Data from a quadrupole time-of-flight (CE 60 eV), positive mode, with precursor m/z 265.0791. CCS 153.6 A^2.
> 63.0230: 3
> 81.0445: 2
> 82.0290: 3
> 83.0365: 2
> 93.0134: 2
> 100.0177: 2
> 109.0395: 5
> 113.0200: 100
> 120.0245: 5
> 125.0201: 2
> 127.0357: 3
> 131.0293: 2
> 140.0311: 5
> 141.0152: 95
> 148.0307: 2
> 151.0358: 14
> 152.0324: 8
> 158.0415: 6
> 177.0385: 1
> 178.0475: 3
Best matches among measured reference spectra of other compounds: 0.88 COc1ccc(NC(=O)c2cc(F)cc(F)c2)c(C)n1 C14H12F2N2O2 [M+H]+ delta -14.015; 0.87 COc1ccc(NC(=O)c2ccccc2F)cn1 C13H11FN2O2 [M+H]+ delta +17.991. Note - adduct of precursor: [M+H]+. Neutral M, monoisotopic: 264.0710. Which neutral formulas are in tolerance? C15H14ClFO (+0.4 ppm), C6H10F2N8S (+0.4 ppm), C8H8N8O3 (-0.4 ppm), C16H12N2S (-1.1 ppm), C13H10F2N2O2 (+3.0 ppm); 29 CHNOPSFCl formulas within 10 ppm. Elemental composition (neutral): C13H10F2N2O2. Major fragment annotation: 158.0415 C7H6F2NO+, 141.0152 C7H3F2O+, 113.0200 C6H3F2+. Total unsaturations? 9. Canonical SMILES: c1(NC(=O)c2ccc(F)cc2F)ccc(OC)nc1.
